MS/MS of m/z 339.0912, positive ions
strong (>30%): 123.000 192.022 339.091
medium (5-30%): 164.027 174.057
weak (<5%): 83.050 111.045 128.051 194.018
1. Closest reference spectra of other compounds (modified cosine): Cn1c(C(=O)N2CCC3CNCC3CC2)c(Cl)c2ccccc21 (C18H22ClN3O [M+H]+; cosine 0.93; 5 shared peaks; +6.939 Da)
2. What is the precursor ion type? [M+H]+
3. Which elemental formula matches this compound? C16H16ClFN2O3
4. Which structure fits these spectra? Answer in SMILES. Cn1c(C(=O)N2CCC(C(F)C(=O)O)C2)c(Cl)c2ccccc21
5. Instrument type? Bruker timsTOF Pro 2
6. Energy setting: 20/40/60 eV combined
7. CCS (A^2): 173.0
